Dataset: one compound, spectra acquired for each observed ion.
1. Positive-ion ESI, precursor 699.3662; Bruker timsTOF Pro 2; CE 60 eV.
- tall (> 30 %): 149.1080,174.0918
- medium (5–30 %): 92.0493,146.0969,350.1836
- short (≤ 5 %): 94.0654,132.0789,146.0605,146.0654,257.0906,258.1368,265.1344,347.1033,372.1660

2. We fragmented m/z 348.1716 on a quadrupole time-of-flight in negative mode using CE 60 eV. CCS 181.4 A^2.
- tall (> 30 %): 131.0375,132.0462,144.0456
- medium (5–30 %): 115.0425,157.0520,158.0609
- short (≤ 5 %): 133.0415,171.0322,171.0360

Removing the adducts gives 349.1795 from 699.3662 as [2M+H]+; 349.1789 from 348.1716 as [M-H]-.
1. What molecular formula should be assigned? C21H23N3O2
2. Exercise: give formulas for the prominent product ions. from the [M-H]- precursor, 158.0609 C10H8NO-; 144.0456 C9H6NO-; 132.0462 C8H6NO-; 131.0375 C8H5NO-; 115.0425 C8H5N-
3. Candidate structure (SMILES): CCOc1cccc2[nH]cc(CC(=O)N(Cc3cccnc3)C3CC3)c12
